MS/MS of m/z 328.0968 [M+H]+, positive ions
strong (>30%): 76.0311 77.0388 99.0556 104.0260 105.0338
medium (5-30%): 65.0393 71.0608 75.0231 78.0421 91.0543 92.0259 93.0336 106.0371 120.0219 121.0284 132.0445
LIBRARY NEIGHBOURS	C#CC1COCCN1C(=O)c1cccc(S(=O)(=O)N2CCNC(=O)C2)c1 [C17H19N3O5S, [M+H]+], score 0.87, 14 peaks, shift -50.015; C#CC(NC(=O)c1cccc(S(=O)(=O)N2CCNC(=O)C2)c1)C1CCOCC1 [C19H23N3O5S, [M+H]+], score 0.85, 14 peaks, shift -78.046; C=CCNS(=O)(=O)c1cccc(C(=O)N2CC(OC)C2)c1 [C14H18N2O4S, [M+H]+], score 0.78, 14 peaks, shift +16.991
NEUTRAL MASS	327.0889
FORMULA	C13H17N3O5S
FRAGMENTS	132.0445 C8H6NO+; 105.0338 C7H5O+; 99.0556 C4H7N2O+; 77.0388 C6H5+; 76.0311 C6H4+; 75.0231 C6H3+; 71.0608 C3H7N2+
DIAGNOSTIC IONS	105.0338 = benzoyl, 77.0388 = phenyl
GROUPS	amide; lactam; sulfonamide; benzene ring; piperazine
SMILES	C(=O)(c1cccc(S(=O)(=O)N2CCNC(=O)C2)c1)N(C)OC
NAME	N-methoxy-N-methyl-3-[(3-oxopiperazin-1-yl)sulfonyl]benzamide
INSTRUMENT	Bruker timsTOF Pro 2
COLLISION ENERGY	60 eV
CCS	166.8
